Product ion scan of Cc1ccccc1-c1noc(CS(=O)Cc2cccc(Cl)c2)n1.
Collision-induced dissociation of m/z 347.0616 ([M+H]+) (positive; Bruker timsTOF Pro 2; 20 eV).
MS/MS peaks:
118.066 (7), 125.016 (100, C7H6Cl+), 133.077 (10, C8H9N2+), 149.072 (75), 214.994 (11), 257.084 (10), 347.061 (18, C17H16ClN2O2S+)
